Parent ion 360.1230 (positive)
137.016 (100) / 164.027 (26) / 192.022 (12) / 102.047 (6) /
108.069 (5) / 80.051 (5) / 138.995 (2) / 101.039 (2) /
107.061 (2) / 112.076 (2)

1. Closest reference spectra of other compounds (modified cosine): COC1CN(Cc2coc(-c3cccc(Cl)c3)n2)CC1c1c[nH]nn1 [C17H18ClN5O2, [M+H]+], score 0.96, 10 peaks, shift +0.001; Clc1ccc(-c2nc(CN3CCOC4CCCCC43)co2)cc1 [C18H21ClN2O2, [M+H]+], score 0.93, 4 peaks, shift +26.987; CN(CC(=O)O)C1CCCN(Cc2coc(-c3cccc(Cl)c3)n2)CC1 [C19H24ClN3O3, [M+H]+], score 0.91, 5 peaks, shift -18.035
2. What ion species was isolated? [M+H]+
3. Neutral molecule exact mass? 359.1149
4. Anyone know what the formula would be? C17H18ClN5O2
5. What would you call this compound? 4-[(3S,4S)-1-{[2-(4-chlorophenyl)-1,3-oxazol-4-yl]methyl}-4-methoxypyrrolidin-3-yl]-1H-1,2,3-triazole
6. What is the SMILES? COC1CN(Cc2coc(-c3ccc(Cl)cc3)n2)CC1c1c[nH]nn1
7. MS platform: Bruker timsTOF Pro 2
8. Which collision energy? 40 eV
9. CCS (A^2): 187.1
